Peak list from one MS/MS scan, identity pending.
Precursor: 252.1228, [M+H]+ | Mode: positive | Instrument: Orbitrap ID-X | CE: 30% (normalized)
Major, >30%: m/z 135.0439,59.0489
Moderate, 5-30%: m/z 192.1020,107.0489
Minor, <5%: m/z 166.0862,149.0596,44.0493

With [M+H]+ as the ion type, we get M = 252.1228 - 1.0073 = 251.1155.
5 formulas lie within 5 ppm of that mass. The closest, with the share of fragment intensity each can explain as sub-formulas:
C11H19F2NOS -0.1 ppm, 21%
C13H17NO4 -0.9 ppm, 100%
C8H18ClN5O2 +2.5 ppm, 28%
C7H18N5O3P +3.2 ppm, 95%
C14H18FNS +4.5 ppm, 1%
With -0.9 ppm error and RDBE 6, C13H17NO4 fits the fragments better than the alternatives.
Given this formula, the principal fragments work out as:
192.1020 C11H14NO2+, loss of C2H4O2
166.0862 C9H12NO2+, loss of C4H6O2
149.0596 C9H9O2+, loss of C4H9NO2
135.0439 C8H7O2+, loss of C5H11NO2
107.0489 C7H7O+, loss of C6H11NO3
59.0489 C3H7O+, loss of C10H11NO3
This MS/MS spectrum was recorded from COC(C)C(=O)N(C)Cc1ccc(C(=O)O)cc1, which has the formula C13H17NO4.
